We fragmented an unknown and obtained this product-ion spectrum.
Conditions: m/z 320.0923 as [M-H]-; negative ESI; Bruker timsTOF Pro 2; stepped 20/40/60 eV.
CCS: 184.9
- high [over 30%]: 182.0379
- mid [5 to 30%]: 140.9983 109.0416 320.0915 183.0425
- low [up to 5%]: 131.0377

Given [M-H]-, one obtains M = 320.0923 + 1.0073 = 321.0996 Da.
Neutral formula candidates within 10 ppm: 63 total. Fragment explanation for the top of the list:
C14H16ClN5O2 +1.0 ppm, 100%
C13H16N5O3P +1.6 ppm, 100%
C12H12FN7O3 +3.1 ppm, 100%
C12H15N7O2S -3.8 ppm, 100%
The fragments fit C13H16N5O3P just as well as C14H16ClN5O2, but the true formula is C14H16ClN5O2 (+1.0 ppm, RDBE 9).
Here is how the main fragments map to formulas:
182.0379 C9H9ClNO-, loss of C5H6N4O
109.0416 C5H5N2O-, loss of C9H10ClN3O
The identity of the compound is CC1CN(Cc2cn(CC(N)=O)nn2)c2cccc(Cl)c2O1, formula C14H16ClN5O2.
